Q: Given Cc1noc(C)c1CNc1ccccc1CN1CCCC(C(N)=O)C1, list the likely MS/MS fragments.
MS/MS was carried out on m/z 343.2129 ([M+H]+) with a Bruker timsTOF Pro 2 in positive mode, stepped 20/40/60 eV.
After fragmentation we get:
data = [(84.0815,80),(91.0549,285),(110.0606,45),(112.0763,107),(117.0579,93),(118.0657,540),(129.1028,523),(130.0658,121),(132.0813,141),(144.0809,52),(171.0924,57),(172.0762,42),(173.1078,103),(215.1186,999),(343.2133,55)]
CCS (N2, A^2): 178.4
